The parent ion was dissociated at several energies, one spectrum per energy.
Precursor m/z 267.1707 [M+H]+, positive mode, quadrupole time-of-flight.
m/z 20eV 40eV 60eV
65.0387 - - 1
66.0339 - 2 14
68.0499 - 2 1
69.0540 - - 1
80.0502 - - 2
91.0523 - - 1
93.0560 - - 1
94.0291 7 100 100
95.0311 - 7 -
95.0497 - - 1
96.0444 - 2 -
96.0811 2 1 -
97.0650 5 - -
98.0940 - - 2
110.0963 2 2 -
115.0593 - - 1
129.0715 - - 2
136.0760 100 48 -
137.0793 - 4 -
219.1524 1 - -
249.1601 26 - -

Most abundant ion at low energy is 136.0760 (C8H10NO+); at high energy it is 94.0291 (C5H4NO+).
Question: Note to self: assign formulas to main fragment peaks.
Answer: 249.1601 C14H21N2O2+, 136.0760 C8H10NO+, 94.0291 C5H4NO+, 66.0339 C4H4N+
Question: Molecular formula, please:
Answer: C14H22N2O3
Question: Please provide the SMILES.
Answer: CC(C)n1cccc1C(=O)NCC1(O)CCOCC1
